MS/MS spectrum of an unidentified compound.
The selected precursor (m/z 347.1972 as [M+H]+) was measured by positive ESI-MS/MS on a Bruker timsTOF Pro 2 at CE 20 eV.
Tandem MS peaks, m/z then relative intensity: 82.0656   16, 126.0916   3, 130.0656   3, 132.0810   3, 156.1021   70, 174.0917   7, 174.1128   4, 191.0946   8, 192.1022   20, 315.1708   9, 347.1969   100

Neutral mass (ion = [M+H]+): 347.1972 - 1.0073 = 346.1899 Da.
With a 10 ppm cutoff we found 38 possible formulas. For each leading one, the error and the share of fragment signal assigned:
C12H26N8O2S -0.1 ppm, 90%
C19H26N2O4 +1.9 ppm, 100%
C15H22N8O2 +9.7 ppm, 91%
Highest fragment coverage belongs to C19H26N2O4, which deviates by +1.9 ppm and has RDBE 8.
So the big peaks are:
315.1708 C18H23N2O3+, loss of methanol (CH4O)
192.1022 C11H14NO2+, loss of C8H13NO2
191.0946 C11H13NO2+, loss of C8H14NO2
174.0917 C11H12NO+, loss of C8H15NO3
156.1021 C8H14NO2+, loss of C11H13NO2
132.0810 C9H10N+, loss of C10H17NO4
130.0656 C9H8N+, loss of C10H19NO4
126.0916 C7H12NO+, loss of C12H15NO3
82.0656 C5H8N+, loss of C14H19NO4
Substructures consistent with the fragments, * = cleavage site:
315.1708 *N1CCC(CC(=O)N2CCC(CC(=O)O)c3ccccc32)CC1
192.1022 *N1CCC(CC(=O)O)c2ccccc21
191.0946 *N1CCC(CC(=O)O)c2ccccc21
156.1021 *C(=O)CC1CCN(OC)CC1
The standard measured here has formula C19H26N2O4 and structure CON1CCC(CC(=O)N2CCC(CC(=O)O)c3ccccc32)CC1.
